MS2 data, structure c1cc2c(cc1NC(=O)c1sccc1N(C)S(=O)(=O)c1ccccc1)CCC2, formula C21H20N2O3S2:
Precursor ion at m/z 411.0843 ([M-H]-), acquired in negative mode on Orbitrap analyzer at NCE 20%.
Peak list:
188.0543, int 100
252.0167, int 29
110.9580, int 21
411.0868, int 17
141.0019, int 16
